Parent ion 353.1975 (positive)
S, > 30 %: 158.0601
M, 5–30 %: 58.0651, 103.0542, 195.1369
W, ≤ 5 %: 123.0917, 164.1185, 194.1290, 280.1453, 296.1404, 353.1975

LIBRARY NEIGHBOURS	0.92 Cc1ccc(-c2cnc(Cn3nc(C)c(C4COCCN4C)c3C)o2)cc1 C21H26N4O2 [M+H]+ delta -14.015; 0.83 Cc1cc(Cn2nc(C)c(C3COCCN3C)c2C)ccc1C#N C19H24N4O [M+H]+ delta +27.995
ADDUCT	[M+H]+
NEUTRAL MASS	352.1899
CANDIDATE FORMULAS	C20H24N4O2 (+0.8 ppm), C15H27F3N4S (-1.8 ppm), C15H25ClN8 (+3.3 ppm), C18H29N2O3P (-3.8 ppm), C15H24F4N4O (+4.5 ppm); 21 CHNOPSFCl formulas within 5 ppm
FORMULA	C20H24N4O2
FRAGMENTS	280.1453 C17H18N3O+; 158.0601 C10H8NO+; 58.0651 C3H8N+
SMILES	Cc1nn(Cc2ncc(-c3ccccc3)o2)c(C)c1C1COCCN1C
INSTRUMENT	Orbitrap ID-X
COLLISION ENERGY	30% (normalized)
